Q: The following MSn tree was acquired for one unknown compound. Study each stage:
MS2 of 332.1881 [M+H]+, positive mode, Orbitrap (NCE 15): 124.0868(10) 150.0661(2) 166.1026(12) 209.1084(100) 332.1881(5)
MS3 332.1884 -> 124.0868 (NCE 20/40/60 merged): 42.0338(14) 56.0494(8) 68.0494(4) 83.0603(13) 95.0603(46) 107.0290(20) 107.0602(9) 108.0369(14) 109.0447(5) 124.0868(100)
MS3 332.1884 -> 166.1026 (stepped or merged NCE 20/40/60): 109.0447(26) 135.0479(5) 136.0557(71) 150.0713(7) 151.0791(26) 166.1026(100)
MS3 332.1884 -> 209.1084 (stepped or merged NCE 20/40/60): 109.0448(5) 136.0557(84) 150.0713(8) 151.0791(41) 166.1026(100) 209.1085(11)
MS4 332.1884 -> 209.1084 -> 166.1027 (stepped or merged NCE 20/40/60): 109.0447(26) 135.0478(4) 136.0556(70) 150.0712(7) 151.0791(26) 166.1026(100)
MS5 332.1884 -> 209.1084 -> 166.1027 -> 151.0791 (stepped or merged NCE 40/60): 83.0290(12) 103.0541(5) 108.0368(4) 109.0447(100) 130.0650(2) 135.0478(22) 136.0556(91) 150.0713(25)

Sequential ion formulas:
C17H23FN5O+ -(C11H13FN2O)-> C6H10N3+
C17H23FN5O+ -(C7H10N4O)-> C10H13FN+
C17H23FN5O+ -(C6H9N3)-> C11H14FN2O+ -(CHNO)-> C10H13FN+ -(CH3)-> C9H10FN+
1. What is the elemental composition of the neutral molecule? C17H22FN5O
2. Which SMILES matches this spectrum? Cc1nccc(CNC(=O)NC(C)c2cc(F)ccc2N(C)C)n1
